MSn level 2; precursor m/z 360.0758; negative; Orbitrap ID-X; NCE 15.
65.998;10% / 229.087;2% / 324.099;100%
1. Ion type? [M+Cl]-
2. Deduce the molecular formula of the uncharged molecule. C17H15N3O4
3. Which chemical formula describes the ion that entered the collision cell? C17H15ClN3O4-
4. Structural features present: ester, amide, nitrile, benzene ring, furan
5. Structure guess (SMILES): CCOC(=O)c1ccc(-c2ccc(C=NNC(=O)CC#N)o2)cc1
